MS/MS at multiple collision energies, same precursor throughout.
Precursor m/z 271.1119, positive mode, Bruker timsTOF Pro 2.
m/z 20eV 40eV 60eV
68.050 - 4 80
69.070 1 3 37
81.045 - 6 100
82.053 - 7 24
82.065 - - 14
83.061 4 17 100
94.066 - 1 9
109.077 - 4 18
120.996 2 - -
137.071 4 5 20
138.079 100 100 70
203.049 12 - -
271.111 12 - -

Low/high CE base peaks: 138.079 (C7H10N2O+) / 81.045 (C4H5N2+).
Adduct	[M+H]+
Fragments	203.049 C7H11N2O3S+, 138.079 C7H10N2O+, 137.071 C7H9N2O+, 109.077 C6H9N2+, 83.061 C4H7N2+, 82.053 C4H6N2+, 81.045 C4H5N2+, 69.070 C5H9+
Formula	C12H18N2O3S
Smiles	CC(c1nc(C2CC2)no1)S(=O)(=O)C1CCCC1
